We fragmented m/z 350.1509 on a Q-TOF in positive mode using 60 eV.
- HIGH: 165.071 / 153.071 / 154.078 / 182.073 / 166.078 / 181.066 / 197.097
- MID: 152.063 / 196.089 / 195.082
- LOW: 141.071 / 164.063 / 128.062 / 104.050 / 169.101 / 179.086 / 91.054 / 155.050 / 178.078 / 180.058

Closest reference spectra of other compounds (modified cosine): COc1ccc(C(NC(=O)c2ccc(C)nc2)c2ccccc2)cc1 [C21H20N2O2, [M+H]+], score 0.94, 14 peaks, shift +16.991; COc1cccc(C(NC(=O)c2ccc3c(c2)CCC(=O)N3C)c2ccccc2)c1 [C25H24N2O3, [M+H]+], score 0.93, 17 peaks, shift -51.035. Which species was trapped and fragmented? [M+H]+. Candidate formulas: C12H21ClFN7O2 (+2.0 ppm), C20H19N3O3 (+2.8 ppm), C11H22F3N3O6 (-7.0 ppm); 64 CHNOPSFCl formulas within 10 ppm. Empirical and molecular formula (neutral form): C20H19N3O3. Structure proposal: COc1ccc(C(NC(=O)c2ccc(=O)n(C)n2)c2ccccc2)cc1.
